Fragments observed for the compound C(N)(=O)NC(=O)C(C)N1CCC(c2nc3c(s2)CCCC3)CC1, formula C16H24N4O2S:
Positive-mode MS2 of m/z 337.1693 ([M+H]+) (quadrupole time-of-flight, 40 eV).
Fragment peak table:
mz = 110.097 intensity = 13
mz = 140.053 intensity = 3
mz = 192.085 intensity = 42
mz = 206.100 intensity = 12
mz = 249.142 intensity = 100
Ion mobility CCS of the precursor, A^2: 267.8
